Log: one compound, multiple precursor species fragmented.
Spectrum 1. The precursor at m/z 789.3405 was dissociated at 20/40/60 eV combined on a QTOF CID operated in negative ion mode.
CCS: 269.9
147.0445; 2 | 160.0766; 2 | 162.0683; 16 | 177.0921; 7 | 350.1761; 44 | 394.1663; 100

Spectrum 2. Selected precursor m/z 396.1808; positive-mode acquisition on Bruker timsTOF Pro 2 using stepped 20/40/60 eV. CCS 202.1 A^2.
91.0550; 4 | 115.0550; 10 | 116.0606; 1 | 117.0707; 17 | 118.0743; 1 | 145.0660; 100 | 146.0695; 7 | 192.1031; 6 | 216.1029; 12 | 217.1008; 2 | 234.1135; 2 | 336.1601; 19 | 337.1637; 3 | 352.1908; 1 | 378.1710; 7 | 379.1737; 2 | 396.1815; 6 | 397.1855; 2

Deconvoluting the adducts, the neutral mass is 395.1739 from 789.3405 as [2M-H]-, 395.1735 from 396.1808 as [M+H]+.
Q: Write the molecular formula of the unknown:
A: C23H25NO5
Q: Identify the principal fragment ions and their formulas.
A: from the [2M-H]- precursor, 394.1663 C23H24NO5-; 350.1761 C22H24NO3-; 177.0921 C11H13O2-; 162.0683 C10H10O2-
Q: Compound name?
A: 2-[2-(2,3-dihydro-1H-indene-5-carbonyl)-6,7-dimethoxy-1,2,3,4-tetrahydroisoquinolin-1-yl]acetic acid
Q: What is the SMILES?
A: COc1cc2c(cc1OC)C(CC(=O)O)N(C(=O)c1ccc3c(c1)CCC3)CC2
